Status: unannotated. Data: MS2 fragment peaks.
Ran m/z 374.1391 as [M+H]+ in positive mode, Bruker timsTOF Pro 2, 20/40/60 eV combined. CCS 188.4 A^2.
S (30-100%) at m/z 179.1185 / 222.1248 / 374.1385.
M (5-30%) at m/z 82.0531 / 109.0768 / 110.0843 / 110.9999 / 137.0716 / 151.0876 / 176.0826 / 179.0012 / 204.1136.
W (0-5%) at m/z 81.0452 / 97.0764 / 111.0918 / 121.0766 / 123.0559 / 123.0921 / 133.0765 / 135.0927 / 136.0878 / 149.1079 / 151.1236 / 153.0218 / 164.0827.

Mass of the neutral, [M+H]+ basis: 374.1391 - 1.0073 = 373.1318 Da
Entry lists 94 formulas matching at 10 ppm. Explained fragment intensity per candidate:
C15H21ClFN5O3 +0.3 ppm, 100%
C14H21FN5O4P +0.8 ppm, 100%
C13H17F2N7O4 +2.2 ppm, 100%
C18H20ClN5O2 +3.4 ppm, 100%
C17H20N5O3P +3.9 ppm, 100%
Coverage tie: C18H20ClN5O2 and C13H17F2N7O4. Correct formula C18H20ClN5O2, mass error +3.4 ppm, RDBE 11.
Fragment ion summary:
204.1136 C11H14N3O+, loss of C7H7ClN2O
179.1185 C10H15N2O+, loss of C8H6ClN3O
110.0843 C6H10N2+, loss of C12H11ClN3O2
109.0768 C6H9N2+, loss of C12H12ClN3O2
82.0531 C4H6N2+, loss of C14H15ClN3O2
Portions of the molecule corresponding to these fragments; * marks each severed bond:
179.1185 *C1CCCOC1c1nccn1CC
110.0843 *C(*)c1nccn1CC
109.0768 *C(*)c1nccn1CC
82.0531 *Cn1ccnc1*
Confirmed: c1cnc(C2OCCCC2Nc2nc(-c3cccc(Cl)c3)no2)n1CC (C18H20ClN5O2).
